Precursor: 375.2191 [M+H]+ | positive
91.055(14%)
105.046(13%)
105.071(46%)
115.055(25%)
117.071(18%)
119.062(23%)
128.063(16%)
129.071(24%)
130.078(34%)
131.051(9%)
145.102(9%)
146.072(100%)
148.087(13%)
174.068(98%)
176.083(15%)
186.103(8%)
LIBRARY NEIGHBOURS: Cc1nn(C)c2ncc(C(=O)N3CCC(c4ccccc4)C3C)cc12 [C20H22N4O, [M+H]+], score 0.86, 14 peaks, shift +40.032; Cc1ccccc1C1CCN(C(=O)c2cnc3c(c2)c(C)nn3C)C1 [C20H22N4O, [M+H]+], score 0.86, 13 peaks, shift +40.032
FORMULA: C23H26N4O
FRAGMENTS: 174.068 C9H8N3O+; 146.072 C8H8N3+; 130.078 C10H10+; 129.071 C10H9+; 128.063 C10H8+; 117.071 C9H9+; 115.055 C9H7+; 105.071 C8H9+
DIAGNOSTIC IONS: 91.055 = benzyl/tropylium
GROUPS: amide; benzene ring; pyridine; pyrazole
SMILES: Cc1ccccc1C1CC(N(C(=O)c2cnc3c(c2)c(C)nn3C)C2CC2)C1
INSTRUMENT: Bruker timsTOF Pro 2
COLLISION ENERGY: 60 eV
CCS: 198.9
